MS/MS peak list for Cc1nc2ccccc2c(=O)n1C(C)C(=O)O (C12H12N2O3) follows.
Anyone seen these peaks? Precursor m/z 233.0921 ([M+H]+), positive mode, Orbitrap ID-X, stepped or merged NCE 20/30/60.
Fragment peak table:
Product m/z;Height
42.0336;5
92.0492;14
118.0649;3
120.0442;16
144.0444;3
161.0708;100
215.0812;3
233.0918;63
